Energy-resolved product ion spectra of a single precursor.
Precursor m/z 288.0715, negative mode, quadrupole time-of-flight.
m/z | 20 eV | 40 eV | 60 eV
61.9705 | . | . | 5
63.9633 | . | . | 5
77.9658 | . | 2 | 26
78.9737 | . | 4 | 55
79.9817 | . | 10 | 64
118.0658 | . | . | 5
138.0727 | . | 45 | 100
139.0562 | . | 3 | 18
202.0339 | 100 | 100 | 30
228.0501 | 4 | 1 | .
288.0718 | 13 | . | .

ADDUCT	[M-H]-
FRAGMENTS	202.0339 C8H9FNO2S-, 79.9817 H2NO2S-, 78.9737 HNO2S-, 77.9658 NO2S-
FORMULA	C12H16FNO4S
SMILES	Cc1cc(S(=O)(=O)NC(C)CC(=O)O)cc(C)c1F
